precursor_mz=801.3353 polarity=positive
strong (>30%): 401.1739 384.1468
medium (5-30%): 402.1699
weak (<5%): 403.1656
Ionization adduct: [2M+H]+
What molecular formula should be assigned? C22H20N6O2
For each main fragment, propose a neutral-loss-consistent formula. 384.1468 C22H18N5O2+
Any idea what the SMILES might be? NC(=O)c1cnn2c(C(=O)N(CCc3ccccc3)Cc3cccnc3)ccnc12
Which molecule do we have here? N7-(2-phenylethyl)-N7-[(pyridin-3-yl)methyl]pyrazolo[1,5-a]pyrimidine-3,7-dicarboxamide
Which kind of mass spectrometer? Bruker timsTOF Pro 2
Energy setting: 40 eV
Collision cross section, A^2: 268.8
